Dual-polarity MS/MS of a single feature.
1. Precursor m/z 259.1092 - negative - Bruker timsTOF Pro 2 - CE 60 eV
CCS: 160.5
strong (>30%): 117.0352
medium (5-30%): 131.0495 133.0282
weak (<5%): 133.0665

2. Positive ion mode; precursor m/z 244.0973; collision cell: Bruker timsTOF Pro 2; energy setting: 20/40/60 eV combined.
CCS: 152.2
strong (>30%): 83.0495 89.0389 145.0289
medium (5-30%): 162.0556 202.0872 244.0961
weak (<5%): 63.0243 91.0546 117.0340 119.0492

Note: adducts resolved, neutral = 260.1165 from 259.1092 as [M-H]-, 260.1166 from 244.0973 as [M+H-NH3]+.
From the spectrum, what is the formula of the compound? C14H16N2O3. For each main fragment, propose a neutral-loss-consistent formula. from the [M+H-NH3]+ precursor, 202.0872 C12H12NO2+, 162.0556 C9H8NO2+, 145.0289 C9H5O2+, 89.0389 C7H5+, 83.0495 C5H7O+. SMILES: CC(C)(CC(N)=O)NC(=O)c1coc2ccccc12.
